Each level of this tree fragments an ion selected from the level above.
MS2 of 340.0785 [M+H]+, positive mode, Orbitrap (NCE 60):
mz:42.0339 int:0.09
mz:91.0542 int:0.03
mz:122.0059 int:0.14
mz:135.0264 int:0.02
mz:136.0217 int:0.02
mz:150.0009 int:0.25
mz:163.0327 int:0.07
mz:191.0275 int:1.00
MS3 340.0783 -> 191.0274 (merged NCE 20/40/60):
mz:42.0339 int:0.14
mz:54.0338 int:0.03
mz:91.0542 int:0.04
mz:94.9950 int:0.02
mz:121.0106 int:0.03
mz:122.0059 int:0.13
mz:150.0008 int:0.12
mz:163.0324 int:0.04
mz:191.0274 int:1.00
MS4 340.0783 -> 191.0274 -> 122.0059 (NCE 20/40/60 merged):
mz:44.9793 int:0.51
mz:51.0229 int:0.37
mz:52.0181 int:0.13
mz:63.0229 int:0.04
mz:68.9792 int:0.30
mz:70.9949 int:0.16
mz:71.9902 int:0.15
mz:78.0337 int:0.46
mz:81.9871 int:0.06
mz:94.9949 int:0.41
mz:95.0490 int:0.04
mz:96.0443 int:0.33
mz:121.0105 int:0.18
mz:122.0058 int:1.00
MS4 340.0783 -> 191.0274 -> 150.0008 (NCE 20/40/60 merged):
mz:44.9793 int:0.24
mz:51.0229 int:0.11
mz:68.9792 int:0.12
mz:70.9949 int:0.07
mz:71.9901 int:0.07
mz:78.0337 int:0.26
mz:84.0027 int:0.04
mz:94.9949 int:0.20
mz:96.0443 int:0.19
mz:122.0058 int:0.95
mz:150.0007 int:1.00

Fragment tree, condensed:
C14H18N3O3S2+ -(C5H11NO2S)-> C9H7N2OS+ -(C2H3N)-> C7H4NOS+
Formula	C14H17N3O3S2
Smiles	Cn1cc(C(=O)N2CCC(S(C)(=O)=O)C2)c(-c2cccs2)n1
